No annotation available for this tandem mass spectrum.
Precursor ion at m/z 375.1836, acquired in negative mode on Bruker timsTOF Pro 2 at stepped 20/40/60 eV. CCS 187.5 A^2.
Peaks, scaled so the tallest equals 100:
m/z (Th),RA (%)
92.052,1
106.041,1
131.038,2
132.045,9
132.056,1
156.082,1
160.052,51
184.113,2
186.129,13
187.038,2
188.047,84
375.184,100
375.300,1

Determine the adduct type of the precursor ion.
[M-H]-
Enter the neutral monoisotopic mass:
376.1899
Which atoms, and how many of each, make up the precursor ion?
C22H23N4O2-
Top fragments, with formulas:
188.047 C9H6N3O2-, 186.129 C13H16N-, 160.052 C8H6N3O-, 132.045 C8H6NO-
Calculated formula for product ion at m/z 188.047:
C9H6N3O2-
Elemental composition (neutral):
C22H24N4O2
Which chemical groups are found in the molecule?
amide, benzene ring, pyrazole, pyrimidine
SMILES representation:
C(=O)(Cc1c(C)[nH]c2ccnn2c1=O)N1c2ccccc2C2(C)CCCCC12
